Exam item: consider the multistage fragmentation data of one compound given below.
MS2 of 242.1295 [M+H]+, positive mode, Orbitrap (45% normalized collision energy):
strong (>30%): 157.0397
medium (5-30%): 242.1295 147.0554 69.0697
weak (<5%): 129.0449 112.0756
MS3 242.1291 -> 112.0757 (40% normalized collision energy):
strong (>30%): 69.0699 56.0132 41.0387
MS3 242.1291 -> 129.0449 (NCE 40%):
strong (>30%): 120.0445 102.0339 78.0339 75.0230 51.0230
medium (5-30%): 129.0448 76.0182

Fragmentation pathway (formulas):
C14H16N3O+ -(C8H6N2)-> C6H10NO+
C14H16N3O+ -(C6H11NO)-> C8H5N2+
What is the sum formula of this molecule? C14H15N3O
Which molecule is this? Ampalex
Inferred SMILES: O=C(c1ccc2nccnc2c1)N1CCCCC1
